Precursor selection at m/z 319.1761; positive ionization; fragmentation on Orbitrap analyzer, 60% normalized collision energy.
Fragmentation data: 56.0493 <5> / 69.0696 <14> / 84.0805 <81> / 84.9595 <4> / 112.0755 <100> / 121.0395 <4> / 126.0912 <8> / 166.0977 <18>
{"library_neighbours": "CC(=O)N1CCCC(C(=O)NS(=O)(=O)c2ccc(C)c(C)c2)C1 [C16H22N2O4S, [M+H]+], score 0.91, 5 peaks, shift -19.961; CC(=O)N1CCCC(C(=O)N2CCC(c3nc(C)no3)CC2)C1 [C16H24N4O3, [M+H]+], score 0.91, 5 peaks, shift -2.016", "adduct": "[M+H]+", "formula": "C16H22N4O3", "fragments": "166.0977 C8H12N3O+, 112.0755 C6H10NO+, 84.0805 C5H10N+", "smiles": "CC(=O)N1CCCC(C(=O)Nc2cc(C(=O)N(C)C)ccn2)C1"}
